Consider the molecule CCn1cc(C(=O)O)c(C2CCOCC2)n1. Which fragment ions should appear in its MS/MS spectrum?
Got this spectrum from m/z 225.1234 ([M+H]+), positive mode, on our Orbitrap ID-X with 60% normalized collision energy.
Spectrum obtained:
mz 79.0539 abund 57.8 / mz 80.0492 abund 51.7 C5H6N+ / mz 81.0444 abund 29.8 C4H5N2+ / mz 94.0649 abund 29.4 / mz 106.0649 abund 82.9 C7H8N+ / mz 107.0601 abund 25.2 C6H7N2+ / mz 109.0394 abund 32.1 C5H5N2O+ / mz 109.0758 abund 31.1 C6H9N2+ / mz 118.0523 abund 26.6 C7H6N2+ / mz 132.0680 abund 28.9 C8H8N2+ / mz 133.0758 abund 100.0 C8H9N2+ / mz 161.1071 abund 19.7 C10H13N2+
